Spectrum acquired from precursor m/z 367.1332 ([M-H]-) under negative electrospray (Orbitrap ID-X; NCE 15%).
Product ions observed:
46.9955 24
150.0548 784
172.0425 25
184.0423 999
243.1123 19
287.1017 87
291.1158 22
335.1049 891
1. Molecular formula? C17H24N2O5S
2. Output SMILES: COC(=O)C(CCSC)NC(=O)CCNC(=O)c1cccc(OC)c1
